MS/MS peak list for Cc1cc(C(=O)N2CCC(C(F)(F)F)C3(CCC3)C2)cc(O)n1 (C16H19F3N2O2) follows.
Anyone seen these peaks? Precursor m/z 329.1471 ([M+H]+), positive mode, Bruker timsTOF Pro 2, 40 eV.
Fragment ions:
```
92.050 (2) C6H6N+
109.052 (2) C6H7NO+
110.060 (14) C6H8NO+
136.040 (3) C7H6NO2+
138.056 (4) C7H8NO2+
154.104 (3)
164.069 (6) C7H9F3N+
283.107 (8) C14H14F3N2O+
301.117 (100) C14H16F3N2O2+
311.137 (4) C16H18F3N2O+
329.148 (45) C16H20F3N2O2+
```
CCS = 178.2
